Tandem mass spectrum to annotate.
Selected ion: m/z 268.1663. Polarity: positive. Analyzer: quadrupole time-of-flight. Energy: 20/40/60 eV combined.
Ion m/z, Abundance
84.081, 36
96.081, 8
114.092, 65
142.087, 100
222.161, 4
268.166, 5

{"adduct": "[M+H]+", "neutral_mass": "267.1583", "precursor_ion": "C13H22N3O3+", "fragments": "222.161 C12H20N3O+; 142.087 C7H12NO2+; 114.092 C6H12NO+; 96.081 C6H10N+; 84.081 C5H10N+", "neutral_losses": "CH2O2 (formic acid (or H2O + CO)) to 222.161", "diagnostic_ions": "84.081 = tetrahydropyridinium (piperidine type)", "formula": "C13H21N3O3", "rdbe": "5", "groups": "carboxylic acid, tertiary amine, piperidine", "smiles": "CCCCc1nc(CN2CCCCC2C(=O)O)no1"}
